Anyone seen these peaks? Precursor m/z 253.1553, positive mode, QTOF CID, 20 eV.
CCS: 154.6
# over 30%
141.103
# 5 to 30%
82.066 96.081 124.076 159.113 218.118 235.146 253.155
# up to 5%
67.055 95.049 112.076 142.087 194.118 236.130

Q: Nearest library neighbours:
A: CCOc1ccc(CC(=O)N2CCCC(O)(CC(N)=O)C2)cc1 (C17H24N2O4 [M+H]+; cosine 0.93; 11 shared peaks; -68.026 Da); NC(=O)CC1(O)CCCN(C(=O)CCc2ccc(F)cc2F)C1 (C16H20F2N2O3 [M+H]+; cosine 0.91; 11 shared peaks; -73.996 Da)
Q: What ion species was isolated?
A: [M+H]+
Q: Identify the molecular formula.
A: C13H20N2O3
Q: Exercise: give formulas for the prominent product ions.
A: 218.118 C13H16NO2+, 159.113 C7H15N2O2+, 141.103 C7H13N2O+, 124.076 C7H10NO+, 96.081 C6H10N+
Q: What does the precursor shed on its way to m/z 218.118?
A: H5NO
Q: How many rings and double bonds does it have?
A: 5
Q: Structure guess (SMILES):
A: NC(=O)CC1(O)CCCN(C(=O)C2CC=CC2)C1
